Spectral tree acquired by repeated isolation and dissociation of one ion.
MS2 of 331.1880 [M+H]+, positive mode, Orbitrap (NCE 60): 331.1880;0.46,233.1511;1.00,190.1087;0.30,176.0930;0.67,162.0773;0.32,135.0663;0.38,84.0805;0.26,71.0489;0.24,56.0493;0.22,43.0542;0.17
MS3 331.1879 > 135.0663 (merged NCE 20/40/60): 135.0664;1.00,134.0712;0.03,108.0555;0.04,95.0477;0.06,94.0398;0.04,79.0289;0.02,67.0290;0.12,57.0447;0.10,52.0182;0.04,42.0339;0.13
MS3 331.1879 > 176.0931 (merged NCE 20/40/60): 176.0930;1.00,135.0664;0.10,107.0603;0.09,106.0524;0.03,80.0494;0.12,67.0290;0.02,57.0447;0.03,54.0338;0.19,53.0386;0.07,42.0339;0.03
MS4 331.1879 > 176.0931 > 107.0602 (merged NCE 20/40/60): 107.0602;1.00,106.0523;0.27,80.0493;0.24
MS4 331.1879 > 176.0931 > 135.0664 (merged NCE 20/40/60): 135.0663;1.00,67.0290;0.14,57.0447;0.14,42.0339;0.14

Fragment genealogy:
C16H23N6O2+ -(C10H16N2O2)-> C6H7N4+
C16H23N6O2+ -(C8H13NO2)-> C8H10N5+ -(C2H3N3)-> C6H7N2+
C16H23N6O2+ -(C8H13NO2)-> C8H10N5+ -(C2H3N)-> C6H7N4+
- Formula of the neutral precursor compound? C16H22N6O2
- Which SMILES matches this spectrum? n1nc2ccc(N3CCCN(C(=O)C4CCOC4)CC3)nn2c1C
